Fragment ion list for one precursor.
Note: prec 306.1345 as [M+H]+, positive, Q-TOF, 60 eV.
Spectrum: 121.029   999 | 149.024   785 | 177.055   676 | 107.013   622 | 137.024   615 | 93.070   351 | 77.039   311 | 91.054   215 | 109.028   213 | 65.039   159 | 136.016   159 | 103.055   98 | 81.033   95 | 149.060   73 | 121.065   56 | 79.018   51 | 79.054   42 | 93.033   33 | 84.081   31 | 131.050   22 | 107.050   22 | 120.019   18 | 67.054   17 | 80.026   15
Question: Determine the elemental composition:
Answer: C16H19NO5
Question: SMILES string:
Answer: O=C(O)C1CCCN(C(=O)c2ccc3c(c2)OCCCO3)C1
Question: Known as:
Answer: 1-(3,4-dihydro-2H-1,5-benzodioxepine-7-carbonyl)piperidine-3-carboxylic acid
